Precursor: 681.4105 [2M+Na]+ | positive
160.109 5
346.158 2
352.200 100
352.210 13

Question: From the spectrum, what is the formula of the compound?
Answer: C19H27N3O2
Question: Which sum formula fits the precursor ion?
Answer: C38H54N6NaO4+
Question: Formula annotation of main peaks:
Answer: 352.200 C19H27N3NaO2+
Question: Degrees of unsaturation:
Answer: 8
Question: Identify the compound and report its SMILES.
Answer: CC(=O)NC1CCCN(C(=O)CN2CCCc3cc(C)ccc32)C1
Question: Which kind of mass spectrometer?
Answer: Bruker timsTOF Pro 2
Question: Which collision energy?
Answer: 40 eV
Question: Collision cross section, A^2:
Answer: 247.3
